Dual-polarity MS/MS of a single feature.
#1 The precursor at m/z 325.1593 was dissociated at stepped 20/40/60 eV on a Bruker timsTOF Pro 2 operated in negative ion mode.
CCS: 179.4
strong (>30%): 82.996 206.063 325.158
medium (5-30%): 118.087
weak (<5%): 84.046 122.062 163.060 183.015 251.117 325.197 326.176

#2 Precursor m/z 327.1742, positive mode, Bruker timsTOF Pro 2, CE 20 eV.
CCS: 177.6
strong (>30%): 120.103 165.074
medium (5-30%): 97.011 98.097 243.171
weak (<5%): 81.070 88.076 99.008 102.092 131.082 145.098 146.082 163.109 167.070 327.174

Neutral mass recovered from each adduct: 326.1666 from 325.1593 as [M-H]-, 326.1669 from 327.1742 as [M+H]+.
Formula	C16H26N2O3S
Fragments	from the [M+H]+ precursor, 243.171 C12H23N2O3+, 165.074 C10H13S+, 120.103 C5H14NO2+, 98.097 C6H12N+, 97.011 C5H5S+
Name	1-[cyclopentyl(thiophen-2-yl)methyl]-3-(2-hydroxy-3-methoxypropyl)-3-methylurea
Smiles	COCC(O)CN(C)C(=O)NC(c1cccs1)C1CCCC1
